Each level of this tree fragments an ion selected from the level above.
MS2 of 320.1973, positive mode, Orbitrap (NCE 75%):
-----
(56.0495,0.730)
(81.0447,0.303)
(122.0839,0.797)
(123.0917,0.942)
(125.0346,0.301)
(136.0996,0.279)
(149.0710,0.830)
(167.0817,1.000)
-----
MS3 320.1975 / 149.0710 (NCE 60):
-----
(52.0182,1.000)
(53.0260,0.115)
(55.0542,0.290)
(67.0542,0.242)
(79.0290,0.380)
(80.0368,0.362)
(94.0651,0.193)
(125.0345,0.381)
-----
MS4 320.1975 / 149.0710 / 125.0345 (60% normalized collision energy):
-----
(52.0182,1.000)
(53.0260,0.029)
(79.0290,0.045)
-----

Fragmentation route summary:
C17H26N3O3+, minus C9H17NO2 gives C8H9N2O+
How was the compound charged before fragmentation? [M+H]+. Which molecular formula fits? C17H25N3O3. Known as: 10-{5H,6H,7H,8H-imidazo[1,2-a]pyridine-3-carbonyl}-3,7-dioxa-10-azaspiro[5.6]dodecane. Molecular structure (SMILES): O=C(c1cnc2n1CCCC2)N1CCOC2(CCOCC2)CC1.
